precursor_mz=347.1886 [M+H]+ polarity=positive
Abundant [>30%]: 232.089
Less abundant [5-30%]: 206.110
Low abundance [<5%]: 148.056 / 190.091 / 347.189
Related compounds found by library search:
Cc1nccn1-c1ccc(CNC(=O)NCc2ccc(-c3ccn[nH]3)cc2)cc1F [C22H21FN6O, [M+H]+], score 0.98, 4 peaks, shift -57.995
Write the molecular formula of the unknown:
C18H23FN4O2
Which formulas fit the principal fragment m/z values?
232.089 C12H11FN3O+, 206.110 C11H13FN3+, 190.091 C11H11FN2+
Neutral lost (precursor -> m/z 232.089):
C6H13NO
SMILES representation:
Cc1nccn1-c1ccc(CNC(=O)NC(C)C2CCCO2)cc1F
Instrument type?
Bruker timsTOF Pro 2
CE:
40 eV
CCS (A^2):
190.4
